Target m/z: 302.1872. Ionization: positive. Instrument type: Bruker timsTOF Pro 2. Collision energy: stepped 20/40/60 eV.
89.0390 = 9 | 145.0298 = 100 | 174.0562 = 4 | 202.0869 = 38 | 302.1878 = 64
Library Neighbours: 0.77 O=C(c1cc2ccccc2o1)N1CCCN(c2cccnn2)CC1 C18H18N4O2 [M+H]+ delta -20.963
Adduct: [M+H]+
Formula: C17H23N3O2
Precursor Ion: C17H24N3O2+
Smiles: CN1CCN(CCCNC(=O)c2cc3ccccc3o2)CC1
